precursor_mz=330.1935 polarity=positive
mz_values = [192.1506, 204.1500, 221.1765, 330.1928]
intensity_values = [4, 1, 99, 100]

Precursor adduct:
[M+H]+
Neutral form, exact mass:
329.1852
Formula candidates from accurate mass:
C17H23N5O2 (+3.2 ppm), C9H27N7O4S (+5.2 ppm), C12H24ClN9 (+5.8 ppm), C22H23N3 (-9.0 ppm); 25 CHNOPSFCl formulas within 10 ppm
What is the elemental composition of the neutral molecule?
C17H23N5O2
Major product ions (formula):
221.1765 C12H21N4+; 192.1506 C11H18N3+
Structure, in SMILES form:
CC(C)c1n[nH]c(C2CN(C(=O)Cc3ccon3)CC2C2CC2)n1
Which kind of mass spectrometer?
Bruker timsTOF Pro 2
Collision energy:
20 eV
Collision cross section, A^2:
174.1
